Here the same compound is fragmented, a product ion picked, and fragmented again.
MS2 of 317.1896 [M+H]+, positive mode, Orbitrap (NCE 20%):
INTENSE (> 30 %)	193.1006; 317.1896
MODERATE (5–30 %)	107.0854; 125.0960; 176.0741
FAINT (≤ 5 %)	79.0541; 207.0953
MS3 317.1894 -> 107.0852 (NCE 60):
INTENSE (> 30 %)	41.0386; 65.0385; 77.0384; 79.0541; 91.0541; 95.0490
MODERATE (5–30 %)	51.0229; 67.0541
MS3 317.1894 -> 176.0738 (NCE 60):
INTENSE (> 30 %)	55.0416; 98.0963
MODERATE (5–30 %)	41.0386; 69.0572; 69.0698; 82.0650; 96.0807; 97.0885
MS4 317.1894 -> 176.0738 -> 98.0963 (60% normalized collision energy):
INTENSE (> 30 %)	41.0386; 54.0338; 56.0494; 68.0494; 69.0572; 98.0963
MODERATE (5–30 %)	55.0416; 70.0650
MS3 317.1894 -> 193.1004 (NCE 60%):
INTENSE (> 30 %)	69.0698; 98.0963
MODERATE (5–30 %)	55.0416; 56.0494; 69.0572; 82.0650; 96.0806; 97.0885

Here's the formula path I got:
C15H29N2O3S+ -(C7H18N2O3S)-> C8H11+
C15H29N2O3S+ -(C8H15NO)-> C7H14NO2S+ -(CH2O2S)-> C6H12N+
C15H29N2O3S+ -(C8H12O)-> C7H17N2O2S+
Q: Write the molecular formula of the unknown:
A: C15H28N2O3S
Q: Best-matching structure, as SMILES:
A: CS(=O)(=O)N1CCC(CNC(=O)CCC2CCCC2)CC1
